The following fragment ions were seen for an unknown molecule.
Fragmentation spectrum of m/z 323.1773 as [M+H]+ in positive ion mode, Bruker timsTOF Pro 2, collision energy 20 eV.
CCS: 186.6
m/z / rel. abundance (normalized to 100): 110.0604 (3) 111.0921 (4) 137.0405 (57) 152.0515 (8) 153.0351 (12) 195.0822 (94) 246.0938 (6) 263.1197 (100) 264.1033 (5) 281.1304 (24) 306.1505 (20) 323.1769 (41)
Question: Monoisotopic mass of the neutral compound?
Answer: 322.1693
Question: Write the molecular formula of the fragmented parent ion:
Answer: C17H24FN2O3+
Question: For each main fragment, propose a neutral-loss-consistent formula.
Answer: 306.1505 C17H21FNO3+; 281.1304 C14H18FN2O3+; 263.1197 C14H16FN2O2+; 195.0822 C11H12FO2+; 137.0405 C8H6FO+
Question: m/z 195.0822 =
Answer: C11H12FO2+
Question: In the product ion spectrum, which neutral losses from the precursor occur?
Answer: H3N (ammonia) to 306.1505; C3H6 (propene) to 281.1304
Question: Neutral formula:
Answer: C17H23FN2O3
Question: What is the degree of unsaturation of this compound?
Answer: 7
Question: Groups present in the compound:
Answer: amide; lactam; benzene ring; aryl fluoride
Question: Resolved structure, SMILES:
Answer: CC(C)OCc1cc(C(=O)NC2CCC(=O)NC2C)ccc1F
